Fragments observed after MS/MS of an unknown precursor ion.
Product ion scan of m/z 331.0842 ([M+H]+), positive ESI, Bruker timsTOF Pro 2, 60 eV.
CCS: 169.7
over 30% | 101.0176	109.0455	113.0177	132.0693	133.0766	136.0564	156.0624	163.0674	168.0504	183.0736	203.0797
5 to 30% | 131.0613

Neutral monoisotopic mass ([M+H]+): 331.0842 - 1.0073 = 330.0769 Da
Formula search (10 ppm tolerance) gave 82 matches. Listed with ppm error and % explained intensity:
C15H17ClF2N2S +0.1 ppm, 100%
C12H12F2N4O5 -2.0 ppm, 100%
C13H13F3N4OS +2.1 ppm, 100%
C13H16F2N4S2 -4.6 ppm, 100%
Fragments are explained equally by C13H13F3N4OS and C12H12F2N4O5; identified formula C13H13F3N4OS (+2.1 ppm, RDBE 8).
Main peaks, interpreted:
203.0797 C9H10F3N2+, loss of C4H4N2OS
156.0624 C8H8F2N+, loss of C5H6FN3OS
Product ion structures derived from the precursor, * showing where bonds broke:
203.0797 *Cn1nc(C(F)(F)F)c2c1CCCC2
Taken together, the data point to N-(1,3-thiazol-2-yl)-2-[3-(trifluoromethyl)-4,5,6,7-tetrahydro-1H-indazol-1-yl]acetamide (C13H13F3N4OS; c1(C(F)(F)F)nn(CC(=O)Nc2nccs2)c2c1CCCC2).
